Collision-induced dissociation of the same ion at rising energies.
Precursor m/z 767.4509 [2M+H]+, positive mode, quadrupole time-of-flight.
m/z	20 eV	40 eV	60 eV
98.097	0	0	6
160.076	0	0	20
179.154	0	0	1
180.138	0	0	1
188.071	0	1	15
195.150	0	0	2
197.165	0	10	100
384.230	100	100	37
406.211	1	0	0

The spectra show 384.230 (C22H30N3O3+) as the strongest signal at low energy, with 197.165 (C11H21N2O+) taking its place at high energy.
Fragments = 384.230 C22H30N3O3+; 197.165 C11H21N2O+; 188.071 C11H10NO2+; 160.076 C10H10NO+
Formula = C22H29N3O3
Smiles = COc1ccc2[nH]cc(CC(=O)N3CCC(CN4CCCCC4=O)CC3)c2c1
Name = 1-({1-[2-(5-methoxy-1H-indol-3-yl)acetyl]piperidin-4-yl}methyl)piperidin-2-one
